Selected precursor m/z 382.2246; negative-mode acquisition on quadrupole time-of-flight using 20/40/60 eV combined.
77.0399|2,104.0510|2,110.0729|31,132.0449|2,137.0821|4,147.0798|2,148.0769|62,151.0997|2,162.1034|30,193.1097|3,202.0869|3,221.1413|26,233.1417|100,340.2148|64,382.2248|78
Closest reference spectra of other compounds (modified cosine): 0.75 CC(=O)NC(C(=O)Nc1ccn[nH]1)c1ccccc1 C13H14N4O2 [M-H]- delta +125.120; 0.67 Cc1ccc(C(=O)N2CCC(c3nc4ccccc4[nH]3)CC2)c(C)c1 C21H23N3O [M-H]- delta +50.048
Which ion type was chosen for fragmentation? [M-H]-
Neutral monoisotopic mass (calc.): 383.2321
Which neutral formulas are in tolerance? C21H29N5O2 (-0.6 ppm), C17H35ClFN3O3 (-8.4 ppm), C18H33N5O2S (-9.4 ppm); 34 CHNOPSFCl formulas within 10 ppm
Which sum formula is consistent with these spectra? C21H29N5O2
List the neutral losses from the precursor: C2H2O (ketene) to 340.2148
Any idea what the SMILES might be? CC(=O)N(CCC(=O)NC1CCCn2nc(C(C)C)nc21)Cc1ccccc1
